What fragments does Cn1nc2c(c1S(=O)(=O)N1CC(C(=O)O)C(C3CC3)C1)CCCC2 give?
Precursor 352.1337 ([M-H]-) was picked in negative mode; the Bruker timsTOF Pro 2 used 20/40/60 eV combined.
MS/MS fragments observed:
Ion m/z	I(rel)	assignment
308.145	1.00	C15H22N3O2S-
199.055	0.33	C8H11N2O2S-
352.134	0.26	C16H22N3O4S-
135.093	0.24	C8H11N2-
214.066	0.08
CCS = 183.1
